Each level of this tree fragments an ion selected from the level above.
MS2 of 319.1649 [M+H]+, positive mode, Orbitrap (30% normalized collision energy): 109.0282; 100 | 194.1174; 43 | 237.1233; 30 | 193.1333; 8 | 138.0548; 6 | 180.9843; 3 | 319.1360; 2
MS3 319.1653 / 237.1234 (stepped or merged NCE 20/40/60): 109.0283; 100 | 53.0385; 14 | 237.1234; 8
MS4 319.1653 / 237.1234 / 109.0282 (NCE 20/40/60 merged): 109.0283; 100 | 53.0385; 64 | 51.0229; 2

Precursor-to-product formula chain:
C17H23N2O4+, minus C5H6O gives C12H17N2O3+, minus C6H12N2O gives C6H5O2+
Candidate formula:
C17H22N2O4
Annotated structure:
Cc1ccc(C(=O)NCC(C)(C)CNC(=O)c2ccc(C)o2)o1
